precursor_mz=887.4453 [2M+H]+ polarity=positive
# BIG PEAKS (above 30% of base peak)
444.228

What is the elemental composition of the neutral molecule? C27H29N3O3
Which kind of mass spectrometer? Bruker timsTOF Pro 2
CE: 20 eV
